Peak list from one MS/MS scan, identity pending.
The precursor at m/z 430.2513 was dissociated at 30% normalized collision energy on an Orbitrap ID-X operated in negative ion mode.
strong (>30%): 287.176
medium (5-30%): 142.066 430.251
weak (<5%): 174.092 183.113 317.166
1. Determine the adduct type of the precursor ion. [M-H]-
2. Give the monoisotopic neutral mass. 431.2573
3. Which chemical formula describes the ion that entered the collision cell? C27H32N3O2-
4. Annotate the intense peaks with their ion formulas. 287.176 C17H23N2O2-, 183.113 C9H15N2O2-, 142.066 C10H8N-
5. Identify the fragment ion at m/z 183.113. C9H15N2O2-
6. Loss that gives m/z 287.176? C10H9N
7. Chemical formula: C27H33N3O2
8. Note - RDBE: 13
9. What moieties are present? amide, lactam, benzene ring, indole
10. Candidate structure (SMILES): CC(C)CCNC(=O)C1(C)CCc2ccccc2C(=O)N1CCc1c[nH]c2ccccc12
